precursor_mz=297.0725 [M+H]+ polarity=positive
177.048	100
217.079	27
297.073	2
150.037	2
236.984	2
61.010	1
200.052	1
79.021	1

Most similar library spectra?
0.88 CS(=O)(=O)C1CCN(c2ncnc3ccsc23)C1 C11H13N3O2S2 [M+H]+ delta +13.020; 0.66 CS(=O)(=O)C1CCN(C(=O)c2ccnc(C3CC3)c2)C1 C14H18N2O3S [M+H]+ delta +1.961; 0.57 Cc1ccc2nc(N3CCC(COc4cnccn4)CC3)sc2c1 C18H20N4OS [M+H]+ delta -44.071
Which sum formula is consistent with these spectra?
C13H16N2O2S2
What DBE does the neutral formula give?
7
Which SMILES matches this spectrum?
Cc1cccc2nc(N3CCC(S(C)(=O)=O)C3)sc12
MS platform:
Orbitrap ID-X
Collision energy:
NCE 45
